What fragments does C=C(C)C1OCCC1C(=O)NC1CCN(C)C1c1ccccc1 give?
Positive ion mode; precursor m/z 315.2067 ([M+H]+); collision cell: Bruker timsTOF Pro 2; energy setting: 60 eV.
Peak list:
mz,intensity,formula
91.0549,85,C7H7+
115.0548,100,C9H7+
117.0705,92,C9H9+
118.0677,25,
127.0548,22,C10H7+
128.0597,82,
129.0699,59,C10H9+
130.0680,18,
143.0736,39,C10H9N+
144.0810,30,C10H10N+
158.0969,59,C11H12N+
160.1127,51,C11H14N+
